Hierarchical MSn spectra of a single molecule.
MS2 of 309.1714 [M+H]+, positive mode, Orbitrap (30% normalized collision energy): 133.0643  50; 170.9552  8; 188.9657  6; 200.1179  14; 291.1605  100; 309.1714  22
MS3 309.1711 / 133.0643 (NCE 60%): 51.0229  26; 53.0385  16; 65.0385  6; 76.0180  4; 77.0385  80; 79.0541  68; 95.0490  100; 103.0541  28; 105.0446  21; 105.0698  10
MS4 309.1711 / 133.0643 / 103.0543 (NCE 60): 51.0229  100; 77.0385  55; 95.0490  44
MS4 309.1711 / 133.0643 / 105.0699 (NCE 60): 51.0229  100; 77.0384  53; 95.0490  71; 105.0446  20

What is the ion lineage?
C18H21N4O+, minus C9H12N4 gives C9H9O+, minus CH2O gives C8H7+
C18H21N4O+, minus C9H12N4 gives C9H9O+, minus CO gives C8H9+
Suggest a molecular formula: C18H20N4O. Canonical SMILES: Cc1ccc(C(=O)Nc2cccn3nc(C(C)C)nc23)cc1C. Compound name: 3,4-DIMETHYL-N-[2-(PROPAN-2-YL)-[1,2,4]TRIAZOLO[1,5-A]PYRIDIN-8-YL]BENZAMIDE.
